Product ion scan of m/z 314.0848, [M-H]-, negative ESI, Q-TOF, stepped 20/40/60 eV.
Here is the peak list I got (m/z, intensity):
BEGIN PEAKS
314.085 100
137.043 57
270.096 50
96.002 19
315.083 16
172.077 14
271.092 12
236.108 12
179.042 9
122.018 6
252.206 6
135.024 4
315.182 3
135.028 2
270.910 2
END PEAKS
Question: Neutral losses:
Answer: CO2 (carbon dioxide) to 270.096
Question: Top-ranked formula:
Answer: C17H17NO3S
Question: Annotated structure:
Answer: Cc1ccc(C2CC2C(=O)NCc2cccc(C(=O)O)c2)s1
Question: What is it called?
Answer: 3-({[2-(5-methylthiophen-2-yl)cyclopropyl]formamido}methyl)benzoic acid
